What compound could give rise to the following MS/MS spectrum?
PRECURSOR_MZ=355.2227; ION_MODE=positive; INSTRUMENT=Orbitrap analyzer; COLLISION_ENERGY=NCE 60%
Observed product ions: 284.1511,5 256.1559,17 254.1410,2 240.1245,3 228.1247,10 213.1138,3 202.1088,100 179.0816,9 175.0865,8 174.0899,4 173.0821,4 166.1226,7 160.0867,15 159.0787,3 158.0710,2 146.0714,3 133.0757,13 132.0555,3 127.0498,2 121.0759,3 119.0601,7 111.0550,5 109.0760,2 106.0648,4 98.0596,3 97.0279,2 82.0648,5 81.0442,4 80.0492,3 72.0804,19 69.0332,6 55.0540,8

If [M+H]+ is correct, the neutral compound is 355.2227 - 1.0073 = 354.2154 Da.
Mass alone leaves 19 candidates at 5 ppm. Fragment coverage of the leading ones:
C18H30N2O5 -0.1 ppm, 36%
C19H31FN2OS +3.7 ppm, 69%
C19H26N6O -3.9 ppm, 95%
Discriminating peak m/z 160.0867: C19H26N6O explains as C9H10N3+; C19H31FN2OS has no candidate.
Fragments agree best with C19H26N6O, which has 10 rings plus double bonds and a -3.9 ppm error.
Interpretation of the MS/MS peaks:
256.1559 C14H18N5+, loss of C5H9NO
202.1088 C10H12N5+, loss of C9H15NO
160.0867 C9H10N3+, loss of C10H17N3O
133.0757 C8H9N2+, loss of C11H18N4O
72.0804 C4H10N+, loss of C15H17N5O
Portions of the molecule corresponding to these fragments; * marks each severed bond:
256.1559 *C1CCN(c2cncc(-n3nc(C)cc3C)n2)CC1
160.0867 *c1cncc(N2CCC(*)CC2)n1
72.0804 *N1CCCC1
Everything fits Cc1cc(C)n(-c2cncc(N3CCC(C(=O)N4CCCC4)CC3)n2)n1, a C19H26N6O molecule.
